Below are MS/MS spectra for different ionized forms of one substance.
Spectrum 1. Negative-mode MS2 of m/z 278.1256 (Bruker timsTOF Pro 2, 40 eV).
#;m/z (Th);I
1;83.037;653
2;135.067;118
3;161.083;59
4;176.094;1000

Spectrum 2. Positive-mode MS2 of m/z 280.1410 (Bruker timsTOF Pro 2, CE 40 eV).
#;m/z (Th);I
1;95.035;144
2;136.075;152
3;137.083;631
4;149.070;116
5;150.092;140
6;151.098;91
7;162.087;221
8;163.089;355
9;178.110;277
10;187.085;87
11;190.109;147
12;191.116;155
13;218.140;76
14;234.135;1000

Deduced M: 279.1329 from 278.1256 as [M-H]-, 279.1337 from 280.1410 as [M+H]+.
1. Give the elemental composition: C12H17N5O3
2. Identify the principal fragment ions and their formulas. from the [M-H]- precursor, 176.094 C8H10N5-; 161.083 C8H9N4-; 135.067 C6H7N4-
3. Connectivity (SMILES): CCCc1cc(NCC(C)(O)C(=O)O)n2ncnc2n1
